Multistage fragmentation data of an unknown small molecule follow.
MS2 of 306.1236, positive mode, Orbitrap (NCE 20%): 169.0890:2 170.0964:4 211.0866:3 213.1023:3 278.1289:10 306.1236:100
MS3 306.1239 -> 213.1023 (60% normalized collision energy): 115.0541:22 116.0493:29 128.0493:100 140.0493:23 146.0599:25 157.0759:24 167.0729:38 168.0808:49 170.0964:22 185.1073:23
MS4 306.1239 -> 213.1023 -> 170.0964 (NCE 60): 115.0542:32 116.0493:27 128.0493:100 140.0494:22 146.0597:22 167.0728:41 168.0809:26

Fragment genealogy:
C18H16N3O2+ -(C5H3NO)-> C13H13N2O+ -(CHNO)-> C12H12N+
{"adduct": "[M+H]+", "formula": "C18H15N3O2", "smiles": "O=C(NN=Cc1ccoc1)c1cc(C2CC2)nc2ccccc12", "name": "2-cyclopropyl-N'-(3-furylmethylene)quinoline-4-carbohydrazide"}
